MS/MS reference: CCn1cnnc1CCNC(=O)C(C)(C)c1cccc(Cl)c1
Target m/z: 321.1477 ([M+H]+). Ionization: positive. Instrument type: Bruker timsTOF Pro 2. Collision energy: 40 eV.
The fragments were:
124.0876 100 C6H10N3+
153.0471 98 C9H10Cl+
125.0161 82 C7H6Cl+
141.1144 51 C6H13N4+
112.0876 36 C5H10N3+
96.0570 25 C4H6N3+
123.0670 9 C5H7N4+
151.0985 7 C7H11N4+
84.0565 5 C3H6N3+
113.0159 3 C6H6Cl+
113.0837 3 C4H9N4+
Collision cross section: 176.2
